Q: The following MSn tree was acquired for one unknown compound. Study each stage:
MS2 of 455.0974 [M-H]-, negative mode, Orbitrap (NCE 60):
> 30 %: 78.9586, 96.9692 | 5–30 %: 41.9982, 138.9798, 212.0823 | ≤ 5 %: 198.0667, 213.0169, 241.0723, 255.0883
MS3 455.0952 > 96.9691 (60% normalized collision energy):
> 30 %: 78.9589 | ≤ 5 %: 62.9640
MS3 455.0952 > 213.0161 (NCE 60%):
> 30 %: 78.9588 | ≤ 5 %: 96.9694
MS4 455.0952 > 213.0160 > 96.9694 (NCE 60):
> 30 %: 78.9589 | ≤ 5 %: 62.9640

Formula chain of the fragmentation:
C17H20N4O9P- -(C17H18N4O5)-> H2O4P-
C17H20N4O9P- -(C12H10N4O2)-> C5H10O7P-
{"formula": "C17H21N4O9P", "class": "Nucleosides, nucleotides, and analogues / Flavin nucleotides", "name": "flavin mononucleotide", "smiles": "Cc1cc2nc3c(=O)[nH]c(=O)nc-3n(CC(O)C(O)C(O)COP(=O)(O)O)c2cc1C"}
